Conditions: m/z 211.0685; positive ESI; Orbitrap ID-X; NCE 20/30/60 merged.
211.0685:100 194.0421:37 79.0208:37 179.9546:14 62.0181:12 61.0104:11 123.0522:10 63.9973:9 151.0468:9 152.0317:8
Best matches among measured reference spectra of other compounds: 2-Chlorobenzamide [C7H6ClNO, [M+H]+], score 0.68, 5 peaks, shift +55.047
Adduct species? [M+Na]+
Formula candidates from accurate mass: C7H12N2O4 (-2.3 ppm), C8H13FN2S (+5.0 ppm)
Determine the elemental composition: C7H12N2O4
Fragment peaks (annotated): 194.0421 C7H9NNaO4+; 152.0317 C5H7NNaO3+; 123.0522 C4H8N2NaO+
Chemical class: Organic acids and derivatives > Carboxylic acids and derivatives > Amino acids, peptides, and analogues
Which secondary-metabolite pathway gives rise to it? Amino acids and Peptides / Small peptides / Dipeptides
In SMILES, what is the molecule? CC(=O)NC(CCC(N)=O)C(=O)O
Chemical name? N-Acetyl-L-glutamine
Source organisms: Caenorhabditis elegans
